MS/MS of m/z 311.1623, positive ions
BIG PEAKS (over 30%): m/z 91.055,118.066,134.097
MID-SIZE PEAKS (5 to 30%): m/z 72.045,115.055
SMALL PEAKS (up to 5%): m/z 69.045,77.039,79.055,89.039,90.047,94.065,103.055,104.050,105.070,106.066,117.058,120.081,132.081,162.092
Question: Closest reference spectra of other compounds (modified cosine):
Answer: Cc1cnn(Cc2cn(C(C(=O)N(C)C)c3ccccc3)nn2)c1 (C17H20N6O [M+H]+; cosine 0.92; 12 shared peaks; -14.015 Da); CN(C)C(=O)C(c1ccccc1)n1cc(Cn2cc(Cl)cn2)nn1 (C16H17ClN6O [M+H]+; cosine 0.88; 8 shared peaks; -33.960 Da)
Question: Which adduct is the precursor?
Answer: [M+H]+
Question: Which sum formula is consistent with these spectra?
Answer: C16H18N6O
Question: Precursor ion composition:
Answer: C16H19N6O+
Question: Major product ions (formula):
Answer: 134.097 C9H12N+; 118.066 C8H8N+; 91.055 C7H7+; 90.047 C7H6+; 72.045 C3H6NO+
Question: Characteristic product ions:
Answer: 91.055 = benzyl/tropylium; 77.039 = phenyl
Question: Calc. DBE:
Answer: 11
Question: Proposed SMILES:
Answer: CN(C)C(=O)C(c1ccccc1)n1cc(Cn2ccnc2)nn1
Question: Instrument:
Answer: Bruker timsTOF Pro 2
Question: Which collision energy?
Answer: 60 eV
Question: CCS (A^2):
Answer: 178.7
